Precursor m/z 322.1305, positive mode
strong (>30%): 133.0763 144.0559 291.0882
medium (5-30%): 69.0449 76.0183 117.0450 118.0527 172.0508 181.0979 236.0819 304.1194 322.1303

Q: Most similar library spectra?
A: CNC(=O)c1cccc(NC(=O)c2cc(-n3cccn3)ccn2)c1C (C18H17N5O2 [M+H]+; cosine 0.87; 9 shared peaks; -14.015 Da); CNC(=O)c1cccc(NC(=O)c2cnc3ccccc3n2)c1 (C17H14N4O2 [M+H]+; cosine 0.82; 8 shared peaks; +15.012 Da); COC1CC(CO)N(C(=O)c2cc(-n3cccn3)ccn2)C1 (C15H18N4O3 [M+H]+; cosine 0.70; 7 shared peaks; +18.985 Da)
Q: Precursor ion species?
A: [M+H]+
Q: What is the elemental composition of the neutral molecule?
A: C17H15N5O2
Q: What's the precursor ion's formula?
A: C17H16N5O2+
Q: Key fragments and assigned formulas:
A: 304.1194 C17H14N5O+; 291.0882 C16H11N4O2+; 144.0559 C8H6N3+; 133.0763 C8H9N2+; 118.0527 C7H6N2+; 117.0450 C7H5N2+; 76.0183 C5H2N+; 69.0449 C3H5N2+
Q: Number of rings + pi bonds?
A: 13
Q: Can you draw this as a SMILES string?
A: c1ccn(-c2ccnc(C(=O)Nc3cccc(C(=O)NC)c3)c2)n1
Q: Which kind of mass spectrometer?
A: Bruker timsTOF Pro 2
Q: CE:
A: stepped 20/40/60 eV
Q: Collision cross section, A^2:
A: 178.2
